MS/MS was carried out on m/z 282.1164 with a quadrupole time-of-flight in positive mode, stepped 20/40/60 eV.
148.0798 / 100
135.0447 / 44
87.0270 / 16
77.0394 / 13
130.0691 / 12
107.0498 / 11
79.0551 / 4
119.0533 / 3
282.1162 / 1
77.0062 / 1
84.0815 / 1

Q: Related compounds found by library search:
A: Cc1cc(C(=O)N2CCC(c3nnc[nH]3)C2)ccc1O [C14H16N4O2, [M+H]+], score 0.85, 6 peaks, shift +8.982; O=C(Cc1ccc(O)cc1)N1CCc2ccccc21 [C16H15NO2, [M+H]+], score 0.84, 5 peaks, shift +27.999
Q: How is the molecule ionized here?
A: [M+H]+
Q: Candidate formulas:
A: C7H19N7OS2 (-0.5 ppm), C14H19NO3S (+2.0 ppm), C12H21F2NS2 (+2.8 ppm), C13H22Cl2FN (-7.9 ppm); 19 CHNOPSFCl formulas within 10 ppm
Q: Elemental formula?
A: C14H19NO3S
Q: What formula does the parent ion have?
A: C14H20NO3S+
Q: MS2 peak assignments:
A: 148.0798 C6H14NOS+, 135.0447 C8H7O2+, 87.0270 C4H7S+
Q: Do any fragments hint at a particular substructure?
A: 77.0394 = phenyl
Q: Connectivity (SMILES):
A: Cc1ccc(O)c(C(=O)N2CCS(=O)CCC2C)c1
